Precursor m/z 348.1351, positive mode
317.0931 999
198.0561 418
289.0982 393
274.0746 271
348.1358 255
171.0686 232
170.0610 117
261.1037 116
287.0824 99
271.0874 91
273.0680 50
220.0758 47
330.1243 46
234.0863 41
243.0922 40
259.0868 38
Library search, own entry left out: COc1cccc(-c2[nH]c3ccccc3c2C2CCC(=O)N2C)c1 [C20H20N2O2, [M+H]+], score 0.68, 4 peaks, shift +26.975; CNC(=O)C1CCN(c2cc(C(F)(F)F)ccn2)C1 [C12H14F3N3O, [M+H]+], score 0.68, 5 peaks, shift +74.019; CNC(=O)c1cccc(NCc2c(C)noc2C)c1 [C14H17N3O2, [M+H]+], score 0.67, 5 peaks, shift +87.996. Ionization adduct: [M+H]+. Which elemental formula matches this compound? C20H17N3O3. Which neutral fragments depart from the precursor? CH5N (methylamine) to 317.0931. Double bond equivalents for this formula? 14. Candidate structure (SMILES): CNC(=O)c1cccc(NC(=O)c2cccc(Oc3ccncc3)c2)c1. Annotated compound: N-methyl-3-[3-(pyridin-4-yloxy)benzamido]benzamide. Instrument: Bruker timsTOF Pro 2. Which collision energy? 40 eV. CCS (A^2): 182.3.
